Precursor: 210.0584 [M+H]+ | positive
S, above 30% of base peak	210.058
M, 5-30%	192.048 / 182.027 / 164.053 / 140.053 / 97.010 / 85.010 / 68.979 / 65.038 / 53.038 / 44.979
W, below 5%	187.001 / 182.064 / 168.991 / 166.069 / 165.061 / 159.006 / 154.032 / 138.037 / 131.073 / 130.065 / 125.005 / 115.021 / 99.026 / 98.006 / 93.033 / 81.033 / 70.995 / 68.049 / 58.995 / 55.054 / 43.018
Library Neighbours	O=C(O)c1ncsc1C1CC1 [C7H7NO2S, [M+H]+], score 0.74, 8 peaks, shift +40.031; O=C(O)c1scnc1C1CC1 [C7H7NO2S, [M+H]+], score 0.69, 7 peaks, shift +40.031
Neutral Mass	209.0510
Candidate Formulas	C10H11NO2S (+0.4 ppm), C8H5F2N5 (-0.9 ppm), C5H12ClN5S (+4.4 ppm)
Formula	C10H11NO2S
Precursor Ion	C10H12NO2S+
Smiles	O=C(O)c1sc(C2CC2)nc1C1CC1
Instrument	Orbitrap ID-X
Collision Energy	merged NCE 20/30/60
